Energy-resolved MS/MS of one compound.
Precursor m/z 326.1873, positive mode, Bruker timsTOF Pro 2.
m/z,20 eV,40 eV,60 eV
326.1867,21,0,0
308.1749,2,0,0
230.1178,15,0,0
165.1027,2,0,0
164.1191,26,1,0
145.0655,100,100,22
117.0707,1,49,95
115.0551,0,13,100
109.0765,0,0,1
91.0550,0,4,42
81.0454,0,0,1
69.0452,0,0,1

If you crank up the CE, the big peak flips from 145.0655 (C10H9O+) to 115.0551 (C9H7+).
Q: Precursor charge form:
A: [M+H]+
Q: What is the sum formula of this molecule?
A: C19H23N3O2
Q: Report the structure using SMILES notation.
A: CCn1cc(C2OCCC2NC(=O)c2cccc3c2CCC3)cn1
